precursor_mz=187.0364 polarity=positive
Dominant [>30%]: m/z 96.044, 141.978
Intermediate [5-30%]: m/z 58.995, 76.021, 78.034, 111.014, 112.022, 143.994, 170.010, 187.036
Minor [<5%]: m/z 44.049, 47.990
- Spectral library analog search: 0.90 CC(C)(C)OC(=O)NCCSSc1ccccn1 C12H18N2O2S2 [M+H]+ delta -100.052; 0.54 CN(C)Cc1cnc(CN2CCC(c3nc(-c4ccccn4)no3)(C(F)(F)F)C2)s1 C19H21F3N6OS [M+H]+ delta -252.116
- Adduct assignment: [M+H]+
- Neutral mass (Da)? 186.0285
- What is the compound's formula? C7H10N2S2
- Precursor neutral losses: H3N (ammonia) to 170.010
- Please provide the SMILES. c1ccnc(SSCCN)c1
- Instrument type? Orbitrap ID-X
- CE: NCE 20/30/60 merged
